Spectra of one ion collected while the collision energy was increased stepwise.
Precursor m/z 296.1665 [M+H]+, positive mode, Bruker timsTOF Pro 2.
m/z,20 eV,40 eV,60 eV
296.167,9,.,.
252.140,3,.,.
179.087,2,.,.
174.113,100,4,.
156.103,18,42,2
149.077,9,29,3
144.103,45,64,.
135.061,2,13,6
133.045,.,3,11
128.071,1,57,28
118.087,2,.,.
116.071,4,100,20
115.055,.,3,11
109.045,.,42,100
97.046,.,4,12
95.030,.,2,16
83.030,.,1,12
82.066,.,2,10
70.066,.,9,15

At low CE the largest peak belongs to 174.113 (C8H16NO3+); by high CE, 109.045 (C7H6F+) is largest.
Fragments	174.113 C8H16NO3+; 156.103 C8H14NO2+; 149.077 C10H10F+; 144.103 C7H14NO2+; 135.061 C9H8F+; 133.045 C9H6F+; 128.071 C6H10NO2+; 116.071 C5H10NO2+
Formula	C16H22FNO3
Name	ethyl 2-{[2-(4-fluorophenyl)oxan-4-yl](methyl)amino}acetate
Smiles	CCOC(=O)CN(C)C1CCOC(c2ccc(F)cc2)C1
